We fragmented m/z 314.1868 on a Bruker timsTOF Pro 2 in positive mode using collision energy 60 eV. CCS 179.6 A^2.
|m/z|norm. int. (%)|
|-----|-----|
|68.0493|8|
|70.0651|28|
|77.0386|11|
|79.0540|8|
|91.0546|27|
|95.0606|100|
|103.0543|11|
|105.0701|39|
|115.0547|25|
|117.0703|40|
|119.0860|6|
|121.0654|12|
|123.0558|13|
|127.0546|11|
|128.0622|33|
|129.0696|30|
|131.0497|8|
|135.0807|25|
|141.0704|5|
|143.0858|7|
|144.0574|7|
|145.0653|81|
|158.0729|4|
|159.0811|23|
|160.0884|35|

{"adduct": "[M+H]+", "formula": "C18H23N3O2", "diagnostic_ions": "91.0546 = benzyl/tropylium; 70.0651 = pyrrolinium (proline/pyrrolidine immonium)", "smiles": "COc1ccc(C2CCCN2C(=O)Cc2cnn(C)c2)cc1C"}
